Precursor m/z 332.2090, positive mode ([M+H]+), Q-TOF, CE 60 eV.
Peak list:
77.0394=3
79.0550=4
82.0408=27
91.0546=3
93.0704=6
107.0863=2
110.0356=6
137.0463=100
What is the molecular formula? C17H25N5O2
Give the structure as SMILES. c1c[nH]c(=O)c2nnc(C(C)NC(=O)CCCC3CCCCC3)n12
